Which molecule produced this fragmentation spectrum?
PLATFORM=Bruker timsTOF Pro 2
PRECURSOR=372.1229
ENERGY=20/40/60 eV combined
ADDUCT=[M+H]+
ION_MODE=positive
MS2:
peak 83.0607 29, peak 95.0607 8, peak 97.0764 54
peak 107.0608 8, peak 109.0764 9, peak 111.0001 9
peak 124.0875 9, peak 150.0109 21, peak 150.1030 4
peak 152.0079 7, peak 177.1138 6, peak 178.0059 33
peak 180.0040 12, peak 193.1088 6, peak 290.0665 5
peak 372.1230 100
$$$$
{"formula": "C18H18ClN5O2", "name": "1-[3-(3-chlorophenyl)-1,2-oxazole-5-carbonyl]-2-(1-methyl-1H-imidazol-2-yl)piperazine", "smiles": "Cn1ccnc1C1CNCCN1C(=O)c1cc(-c2cccc(Cl)c2)no1"}
